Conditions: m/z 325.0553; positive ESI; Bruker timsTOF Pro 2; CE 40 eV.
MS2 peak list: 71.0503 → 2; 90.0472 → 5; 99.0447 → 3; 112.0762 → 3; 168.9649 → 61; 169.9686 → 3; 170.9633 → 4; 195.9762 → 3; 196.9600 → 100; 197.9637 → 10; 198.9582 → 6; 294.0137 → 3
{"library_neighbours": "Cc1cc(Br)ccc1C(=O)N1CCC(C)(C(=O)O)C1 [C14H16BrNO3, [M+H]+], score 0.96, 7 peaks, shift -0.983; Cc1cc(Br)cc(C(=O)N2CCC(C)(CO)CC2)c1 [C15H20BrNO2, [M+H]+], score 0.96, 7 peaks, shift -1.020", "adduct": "[M+H]+", "formula": "C14H17BrN2O2", "fragments": "196.9600 C8H6BrO+, 168.9649 C7H6Br+, 90.0472 C7H6+", "groups": "amide; lactam; benzene ring; aryl bromide", "smiles": "O=C(NC1CCC(=O)N(C)C1)c1cc(C)cc(Br)c1", "name": "3-bromo-5-methyl-N-(1-methyl-6-oxopiperidin-3-yl)benzamide"}
